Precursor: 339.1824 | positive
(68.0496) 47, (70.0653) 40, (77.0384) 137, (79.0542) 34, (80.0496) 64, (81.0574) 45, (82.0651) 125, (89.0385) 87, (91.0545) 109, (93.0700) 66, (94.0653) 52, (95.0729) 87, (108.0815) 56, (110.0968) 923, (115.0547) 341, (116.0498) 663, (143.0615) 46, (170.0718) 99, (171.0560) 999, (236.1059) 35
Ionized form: [M+H]+. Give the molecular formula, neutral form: C19H22N4O2. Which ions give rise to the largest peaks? 171.0560 C10H7N2O+; 170.0718 C10H8N3+; 116.0498 C8H6N+; 110.0968 C7H12N+; 91.0545 C7H7+; 89.0385 C7H5+; 82.0651 C5H8N+; 77.0384 C6H5+. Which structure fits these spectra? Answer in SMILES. CC(=O)N1CCCC1C1(NC(=O)c2cc(-c3ccccc3)[nH]n2)CC1. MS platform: Bruker timsTOF Pro 2. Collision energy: 60 eV. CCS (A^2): 185.7.
